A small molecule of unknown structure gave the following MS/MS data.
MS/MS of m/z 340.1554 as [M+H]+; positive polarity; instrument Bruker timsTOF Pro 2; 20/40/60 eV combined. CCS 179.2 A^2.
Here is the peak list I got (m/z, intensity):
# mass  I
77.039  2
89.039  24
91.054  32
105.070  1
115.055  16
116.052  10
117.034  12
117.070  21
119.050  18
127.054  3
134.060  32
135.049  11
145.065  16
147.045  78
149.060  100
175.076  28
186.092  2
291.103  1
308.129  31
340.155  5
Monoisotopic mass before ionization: 339.1471. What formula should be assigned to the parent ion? C20H22NO4+. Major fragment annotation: 308.129 C19H18NO3+; 149.060 C9H9O2+; 147.045 C9H7O2+; 134.060 C8H8NO+; 91.054 C7H7+. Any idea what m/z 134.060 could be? C8H8NO+. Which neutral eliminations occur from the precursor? CH4O (methanol) to 308.129. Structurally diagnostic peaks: 91.054 = benzyl/tropylium. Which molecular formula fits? C20H21NO4. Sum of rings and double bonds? 11. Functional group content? amide; methoxy; benzene ring. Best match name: N-{[1-(1,3-dioxaindan-5-yl)cyclopropyl]methyl}-2-(methoxymethyl)benzamide. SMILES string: COCc1ccccc1C(=O)NCC1(c2ccc3c(c2)OCO3)CC1.
